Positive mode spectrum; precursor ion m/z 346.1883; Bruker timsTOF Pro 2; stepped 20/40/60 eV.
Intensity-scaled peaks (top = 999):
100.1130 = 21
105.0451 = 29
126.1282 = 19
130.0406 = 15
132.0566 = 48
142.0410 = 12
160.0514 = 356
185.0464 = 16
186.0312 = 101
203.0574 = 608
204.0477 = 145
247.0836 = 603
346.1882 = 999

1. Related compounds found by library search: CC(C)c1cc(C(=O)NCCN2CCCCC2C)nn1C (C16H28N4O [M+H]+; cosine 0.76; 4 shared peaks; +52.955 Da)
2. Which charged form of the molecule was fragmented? [M+H]+
3. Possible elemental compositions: C17H23N5O3 (+2.7 ppm), C11H25F2N5O5 (-3.9 ppm), C17H26ClF2N3 (+7.8 ppm), C15H22F3N5O (+9.8 ppm); 37 CHNOPSFCl formulas within 10 ppm
4. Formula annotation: C17H23N5O3
5. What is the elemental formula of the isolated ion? C17H24N5O3+
6. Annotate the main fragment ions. 247.0836 C11H11N4O3+, 203.0574 C9H7N4O2+, 186.0312 C9H4N3O2+, 160.0514 C8H6N3O+, 132.0566 C7H6N3+
7. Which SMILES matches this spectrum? Cc1cc(C(=O)NCCN2CCCCC2C)nc2nc(O)[nH]c(=O)c12
